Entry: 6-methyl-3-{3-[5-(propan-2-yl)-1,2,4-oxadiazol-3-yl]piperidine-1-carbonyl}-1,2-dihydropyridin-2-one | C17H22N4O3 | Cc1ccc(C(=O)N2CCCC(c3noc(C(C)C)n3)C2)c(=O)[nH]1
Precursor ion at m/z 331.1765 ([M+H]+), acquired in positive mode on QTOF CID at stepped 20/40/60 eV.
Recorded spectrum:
80.0495	98
108.0448	149
109.0764	29
126.1031	117
136.0400	999
196.1452	518
331.1770	373
